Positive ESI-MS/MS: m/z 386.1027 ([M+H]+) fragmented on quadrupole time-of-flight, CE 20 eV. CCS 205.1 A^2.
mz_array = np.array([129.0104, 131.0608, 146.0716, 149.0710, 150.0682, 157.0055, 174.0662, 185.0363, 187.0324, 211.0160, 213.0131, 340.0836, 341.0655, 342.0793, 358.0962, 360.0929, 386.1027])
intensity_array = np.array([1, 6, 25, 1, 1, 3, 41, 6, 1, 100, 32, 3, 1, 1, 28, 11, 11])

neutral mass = 385.0942
fragments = 211.0160 C10H8ClO3+; 185.0363 C9H10ClO2+; 157.0055 C7H6ClO2+
formula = C18H16ClN5O3
smiles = Cc1c(NC(=O)c2cc(Cl)c3c(c2)OCCCO3)cccc1-n1cnnn1
name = 9-chloro-N-[2-methyl-3-(1H-1,2,3,4-tetrazol-1-yl)phenyl]-3,4-dihydro-2H-1,5-benzodioxepine-7-carboxamide
